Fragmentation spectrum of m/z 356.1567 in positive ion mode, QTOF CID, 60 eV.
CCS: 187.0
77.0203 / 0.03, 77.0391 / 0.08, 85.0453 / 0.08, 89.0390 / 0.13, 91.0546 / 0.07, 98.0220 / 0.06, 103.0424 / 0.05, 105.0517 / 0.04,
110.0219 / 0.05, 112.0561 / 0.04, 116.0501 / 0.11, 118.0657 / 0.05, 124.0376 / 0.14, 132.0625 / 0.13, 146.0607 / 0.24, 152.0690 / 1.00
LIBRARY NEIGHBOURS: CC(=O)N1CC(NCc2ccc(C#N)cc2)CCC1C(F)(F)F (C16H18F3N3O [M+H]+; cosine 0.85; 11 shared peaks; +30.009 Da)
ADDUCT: [M+H]+
FORMULA: C17H20F3N3O2
RDBE: 8
SMILES: COc1cc(CNC2CCC(C(F)(F)F)N(C(C)=O)C2)ccc1C#N
